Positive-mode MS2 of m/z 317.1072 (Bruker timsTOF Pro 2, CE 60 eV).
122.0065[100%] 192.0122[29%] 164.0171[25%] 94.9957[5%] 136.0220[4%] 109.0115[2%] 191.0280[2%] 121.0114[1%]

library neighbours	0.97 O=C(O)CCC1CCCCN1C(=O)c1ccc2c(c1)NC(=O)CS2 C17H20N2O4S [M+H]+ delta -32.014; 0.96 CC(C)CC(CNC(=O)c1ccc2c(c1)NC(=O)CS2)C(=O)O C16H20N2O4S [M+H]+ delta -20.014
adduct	[M+H]+
candidate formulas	C15H16N4O2S (+1.7 ppm), C14H18ClF5 (-5.7 ppm), C9H16ClF3N6O (-8.5 ppm), C13H15F3N4S (+9.4 ppm); 61 CHNOPSFCl formulas within 10 ppm
formula	C15H16N4O2S
precursor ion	C15H17N4O2S+
groups	amide; lactam; thioether; benzene ring; imidazole
smiles	CC(Cn1ccnc1)NC(=O)c1ccc2c(c1)NC(=O)CS2
